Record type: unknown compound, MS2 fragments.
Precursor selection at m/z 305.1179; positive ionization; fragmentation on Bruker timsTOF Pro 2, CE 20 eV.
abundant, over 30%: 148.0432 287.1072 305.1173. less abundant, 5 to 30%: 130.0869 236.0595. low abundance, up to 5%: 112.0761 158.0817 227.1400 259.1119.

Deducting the [M+H]+ adduct from the precursor gives 305.1179 - 1.0073 = 304.1106 Da.
49 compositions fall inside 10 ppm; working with C12H20N2O5S (+4.4 ppm; RDBE 4).
Explaining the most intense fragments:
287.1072 C12H19N2O4S+, loss of water (H2O)
259.1119 C11H19N2O3S+, loss of formic acid (or H2O + CO) (CH2O2)
148.0432 C5H10NO2S+, loss of C7H11NO3
130.0869 C6H12NO2+, loss of C6H9NO3S
112.0761 C6H10NO+, loss of C6H11NO4S
Proposed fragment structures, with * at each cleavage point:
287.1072 *C(=O)C1CCCN(C(=O)C2CCCN2S(C)(=O)=O)C1
259.1119 *C1CCCN(C(=O)C2CCCN2S(C)(=O)=O)C1
148.0432 *C1CCCN1S(C)(=O)=O
130.0869 *N1CCCC(C(=O)O)C1
Spectrum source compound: CS(=O)(=O)N1CCCC1C(=O)N1CCCC(C(=O)O)C1, C12H20N2O5S.
